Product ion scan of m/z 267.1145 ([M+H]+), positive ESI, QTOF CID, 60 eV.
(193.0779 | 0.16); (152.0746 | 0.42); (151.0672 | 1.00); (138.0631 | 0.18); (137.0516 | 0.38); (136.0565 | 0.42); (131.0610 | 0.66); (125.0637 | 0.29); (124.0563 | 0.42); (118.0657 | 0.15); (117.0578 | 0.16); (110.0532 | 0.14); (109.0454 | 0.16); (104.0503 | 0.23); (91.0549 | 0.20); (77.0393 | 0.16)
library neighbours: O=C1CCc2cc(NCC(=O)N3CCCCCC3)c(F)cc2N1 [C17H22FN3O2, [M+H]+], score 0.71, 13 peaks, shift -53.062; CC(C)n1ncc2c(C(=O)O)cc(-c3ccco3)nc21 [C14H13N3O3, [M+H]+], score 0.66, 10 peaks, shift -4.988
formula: C13H15FN2O3
precursor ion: C13H16FN2O3+
fragments: 193.0779 C10H10FN2O+, 152.0746 C8H9FN2+, 151.0672 C8H8FN2+, 137.0516 C7H6FN2+, 136.0565 C8H7FN+, 125.0637 C7H8FN+, 124.0563 C7H7FN+, 109.0454 C7H6F+
smiles: CCOC(=O)CNc1cc2c(cc1F)NC(=O)CC2
name: ethyl 2-[(7-fluoro-2-oxo-1,2,3,4-tetrahydroquinolin-6-yl)amino]acetate
